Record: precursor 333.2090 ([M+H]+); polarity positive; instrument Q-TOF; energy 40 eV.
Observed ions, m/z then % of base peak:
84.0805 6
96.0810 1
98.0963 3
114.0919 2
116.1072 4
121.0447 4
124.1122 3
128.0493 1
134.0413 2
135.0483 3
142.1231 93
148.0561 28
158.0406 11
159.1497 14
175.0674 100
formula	C18H25FN4O
smiles	C(CNCc1c[nH]nc1-c1ccc(F)cc1)N1CC(C)OC(C)C1
